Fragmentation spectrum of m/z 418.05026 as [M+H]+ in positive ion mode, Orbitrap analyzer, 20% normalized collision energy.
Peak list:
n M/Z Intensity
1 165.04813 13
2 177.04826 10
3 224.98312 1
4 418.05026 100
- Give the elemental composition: C16H14F3N3O3S2
- DBE: 10
- Structural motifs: sulfonamide; benzene ring; thiophene; pyrazole; trifluoromethyl
- Give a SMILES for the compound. Cn1nc(-c2cccs2)cc1CNS(=O)(=O)c1ccc(OC(F)(F)F)cc1
